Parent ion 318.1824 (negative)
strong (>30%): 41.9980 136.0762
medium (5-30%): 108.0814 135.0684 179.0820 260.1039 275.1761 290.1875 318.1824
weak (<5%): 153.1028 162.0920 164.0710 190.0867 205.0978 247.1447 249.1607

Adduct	[M-H]-
Candidate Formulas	C17H25N3O3 (+0.3 ppm), C10H25N9OS (-1.9 ppm), C11H26N7O2P (+3.5 ppm), C12H25F4N3O2 (+4.3 ppm), C15H30NO4P (-4.9 ppm); 8 CHNOPSFCl formulas within 5 ppm
Formula	C17H25N3O3
Precursor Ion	C17H24N3O3-
Neutral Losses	CO (carbon monoxide) to 290.1875, CHNO (isocyanic acid) to 275.1761
Groups	amide; lactam; pyridine; piperazine
Smiles	CC(C)CC1C(=O)NCCN1C(=O)c1cc(C(C)C)[nH]c(=O)c1
Instrument	Orbitrap ID-X
Collision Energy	45% (normalized)
